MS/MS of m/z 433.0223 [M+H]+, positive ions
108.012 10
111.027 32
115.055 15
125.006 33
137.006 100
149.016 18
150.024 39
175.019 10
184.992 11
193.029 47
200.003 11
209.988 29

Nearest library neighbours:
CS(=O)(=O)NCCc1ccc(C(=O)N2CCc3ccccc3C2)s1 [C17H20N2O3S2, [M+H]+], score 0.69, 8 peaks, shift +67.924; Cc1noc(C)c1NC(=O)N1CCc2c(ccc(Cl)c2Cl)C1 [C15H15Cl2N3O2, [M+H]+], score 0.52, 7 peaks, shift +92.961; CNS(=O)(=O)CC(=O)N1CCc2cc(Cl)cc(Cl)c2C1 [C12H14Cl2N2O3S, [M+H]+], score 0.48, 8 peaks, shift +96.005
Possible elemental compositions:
C17H18Cl2N2O3S2 (+3.3 ppm), C12H7ClF6N6O3 (-5.1 ppm), C11H12F3N4O7PS (+7.8 ppm); 366 CHNOPSFCl formulas within 10 ppm
Formula:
C17H18Cl2N2O3S2
What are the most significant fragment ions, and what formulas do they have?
209.988 C10H6Cl2N+, 200.003 C9H8Cl2N+, 184.992 C9H7Cl2+, 149.016 C9H6Cl+, 137.006 C7H5OS+, 125.006 C6H5OS+, 115.055 C9H7+, 111.027 C6H7S+
Can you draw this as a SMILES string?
CS(=O)(=O)NCCc1ccc(C(=O)N2CCc3c(ccc(Cl)c3Cl)C2)s1
Instrument:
Bruker timsTOF Pro 2
Which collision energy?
60 eV
CCS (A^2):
195.0
